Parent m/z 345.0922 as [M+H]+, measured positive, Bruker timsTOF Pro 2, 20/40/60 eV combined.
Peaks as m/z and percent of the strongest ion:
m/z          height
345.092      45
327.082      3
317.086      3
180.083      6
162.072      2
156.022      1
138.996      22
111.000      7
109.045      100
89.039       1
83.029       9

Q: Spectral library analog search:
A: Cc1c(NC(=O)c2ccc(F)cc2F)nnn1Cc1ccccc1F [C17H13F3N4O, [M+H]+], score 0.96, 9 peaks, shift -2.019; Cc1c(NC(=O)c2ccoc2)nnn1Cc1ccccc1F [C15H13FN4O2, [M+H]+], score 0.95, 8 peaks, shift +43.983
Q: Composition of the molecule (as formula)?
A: C17H14ClFN4O
Q: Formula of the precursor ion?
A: C17H15ClFN4O+
Q: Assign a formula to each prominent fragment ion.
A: 138.996 C7H4ClO+; 111.000 C6H4Cl+; 109.045 C7H6F+
Q: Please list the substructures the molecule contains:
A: amide, benzene ring, aryl fluoride, aryl chloride
Q: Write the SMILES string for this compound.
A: c1ccc(Cl)cc1C(=O)Nc1nnn(Cc2ccccc2F)c1C
Q: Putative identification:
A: 3-chloro-N-{1-[(2-fluorophenyl)methyl]-5-methyl-1H-1,2,3-triazol-4-yl}benzamide
